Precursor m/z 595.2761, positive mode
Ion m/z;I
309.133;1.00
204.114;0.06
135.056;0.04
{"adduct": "[2M+Na]+", "neutral_mass": "286.1430", "formula": "C15H18N4O2", "rdbe": "9", "name": "3-[1-(5-cyclopropyl-1H-pyrazole-3-carbonyl)pyrrolidin-2-yl]-5-methyl-1,2-oxazole", "smiles": "Cc1cc(C2CCCN2C(=O)c2cc(C3CC3)[nH]n2)no1", "instrument": "Bruker timsTOF Pro 2", "collision_energy": "40 eV", "ccs": "235.7"}
